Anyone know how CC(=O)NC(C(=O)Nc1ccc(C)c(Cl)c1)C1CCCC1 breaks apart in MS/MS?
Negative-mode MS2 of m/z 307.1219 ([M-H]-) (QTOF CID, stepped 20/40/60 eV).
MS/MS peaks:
140.027 | 67 [C7H7ClN-]; 166.087 | 13 [C9H12NO2-]; 265.112 | 100 [C14H18ClN2O-]; 307.122 | 80 [C16H20ClN2O2-]
Collision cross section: 178.5
